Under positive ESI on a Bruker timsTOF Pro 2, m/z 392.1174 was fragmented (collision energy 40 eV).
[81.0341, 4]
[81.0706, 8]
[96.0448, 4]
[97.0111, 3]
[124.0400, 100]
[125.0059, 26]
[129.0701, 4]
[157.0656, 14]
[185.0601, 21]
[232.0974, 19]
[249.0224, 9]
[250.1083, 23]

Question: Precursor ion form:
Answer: [M+H]+
Question: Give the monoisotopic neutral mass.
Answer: 391.1090
Question: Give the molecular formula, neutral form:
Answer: C19H21NO6S
Question: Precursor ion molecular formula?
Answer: C19H22NO6S+
Question: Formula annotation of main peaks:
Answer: 250.1083 C13H16NO4+; 232.0974 C13H14NO3+; 185.0601 C12H9O2+; 125.0059 C6H5OS+; 124.0400 C6H6NO2+
Question: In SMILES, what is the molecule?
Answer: C1CC(NC(=O)c2occc2CS(=O)(=O)c2ccccc2)CCC1C(=O)O
